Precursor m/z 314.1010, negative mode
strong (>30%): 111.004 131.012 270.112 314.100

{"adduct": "[M-H]-", "formula": "C15H16F3NO3", "name": "2-[1-(3,4,5-trifluorobenzoyl)azepan-4-yl]acetic acid", "smiles": "O=C(O)CC1CCCN(C(=O)c2cc(F)c(F)c(F)c2)CC1", "instrument": "Bruker timsTOF Pro 2", "collision_energy": "stepped 20/40/60 eV", "ccs": "190.6"}
